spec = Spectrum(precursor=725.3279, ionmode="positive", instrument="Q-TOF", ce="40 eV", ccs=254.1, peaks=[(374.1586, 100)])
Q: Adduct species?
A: [2M+Na]+
Q: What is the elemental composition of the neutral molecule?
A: C19H21N5O2
Q: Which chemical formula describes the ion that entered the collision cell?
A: C38H42N10NaO4+
Q: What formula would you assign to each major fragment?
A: 374.1586 C19H21N5NaO2+
